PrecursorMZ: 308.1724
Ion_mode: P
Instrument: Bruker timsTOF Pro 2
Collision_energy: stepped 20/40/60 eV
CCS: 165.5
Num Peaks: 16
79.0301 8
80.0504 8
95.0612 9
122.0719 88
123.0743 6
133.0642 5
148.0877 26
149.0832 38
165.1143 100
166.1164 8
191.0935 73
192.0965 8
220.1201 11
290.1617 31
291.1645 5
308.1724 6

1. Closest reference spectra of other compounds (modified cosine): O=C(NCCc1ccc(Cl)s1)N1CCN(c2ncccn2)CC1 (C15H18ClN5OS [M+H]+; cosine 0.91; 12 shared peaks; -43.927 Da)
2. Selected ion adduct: [M+H]+
3. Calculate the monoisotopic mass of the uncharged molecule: 307.1644
4. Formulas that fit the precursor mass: C11H22FN5O4 (-1.5 ppm), C14H21N5O3 (+2.2 ppm), C9H22ClN9O (+5.0 ppm), C14H21F4N3 (-6.6 ppm), C9H19F2N9O (-9.6 ppm); 14 CHNOPSFCl formulas within 10 ppm
5. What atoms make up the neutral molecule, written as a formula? C14H21N5O3
6. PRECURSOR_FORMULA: C14H22N5O3+
7. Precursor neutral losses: H2O (water) to 290.1617
8. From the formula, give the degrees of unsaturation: 7
9. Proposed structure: CCC(CNC(=O)N1CCN(c2ncccn2)CC1)C(=O)O
